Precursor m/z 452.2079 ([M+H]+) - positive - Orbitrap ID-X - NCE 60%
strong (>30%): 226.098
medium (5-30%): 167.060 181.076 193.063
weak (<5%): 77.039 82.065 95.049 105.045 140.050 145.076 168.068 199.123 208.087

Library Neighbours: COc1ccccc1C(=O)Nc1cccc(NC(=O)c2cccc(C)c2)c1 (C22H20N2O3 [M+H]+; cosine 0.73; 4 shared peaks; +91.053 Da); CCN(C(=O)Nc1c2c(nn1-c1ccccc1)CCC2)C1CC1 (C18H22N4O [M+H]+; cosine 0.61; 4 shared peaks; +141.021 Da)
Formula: C27H25N5O2
Fragments: 226.098 C13H12N3O+, 181.076 C12H9N2+, 167.060 C11H7N2+
Groups: amide, lactam, benzene ring, pyridine, piperidine, pyrazole
Smiles: Cc1nn(-c2ccccc2)c2nc(C(=O)N3CCC(C4C(=O)Nc5ccccc54)CC3)ccc12
